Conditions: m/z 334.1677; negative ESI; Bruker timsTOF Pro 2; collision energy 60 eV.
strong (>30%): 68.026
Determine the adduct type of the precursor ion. [M-H]-. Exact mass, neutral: 335.1746. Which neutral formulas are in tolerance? C19H21N5O (+1.1 ppm), C15H29NO5S (-5.0 ppm), C14H21F4N5 (+5.0 ppm), C13H26ClN5O3 (+7.6 ppm); 29 CHNOPSFCl formulas within 10 ppm. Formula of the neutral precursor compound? C19H21N5O. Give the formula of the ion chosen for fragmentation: C19H20N5O-. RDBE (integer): 12. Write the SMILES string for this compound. Cc1nc(-c2ccccc2)ccc1C(=O)NC(C)C(C)n1cncn1.
